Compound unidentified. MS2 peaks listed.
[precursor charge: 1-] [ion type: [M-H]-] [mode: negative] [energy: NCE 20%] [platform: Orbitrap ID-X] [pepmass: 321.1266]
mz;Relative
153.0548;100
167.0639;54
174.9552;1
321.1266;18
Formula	C16H22N2O3S
Smiles	CC1CCc2nc(NC(=O)C3CCCCC3C(=O)O)sc2C1
